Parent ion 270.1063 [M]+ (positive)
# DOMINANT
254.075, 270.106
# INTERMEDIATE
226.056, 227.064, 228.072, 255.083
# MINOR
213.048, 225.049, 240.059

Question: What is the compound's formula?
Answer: C15H16N3S+
Question: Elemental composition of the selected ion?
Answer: C15H16N3S+
Question: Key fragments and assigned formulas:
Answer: 255.083 C14H13N3S+; 254.075 C14H12N3S+; 228.072 C13H12N2S+
Question: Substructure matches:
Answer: aniline nitrogen; benzene ring
Question: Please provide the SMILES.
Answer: CNc1ccc2nc3ccc(=[N+](C)C)cc-3sc2c1
Question: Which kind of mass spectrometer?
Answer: Orbitrap ID-X
Question: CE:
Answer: stepped or merged NCE 20/60
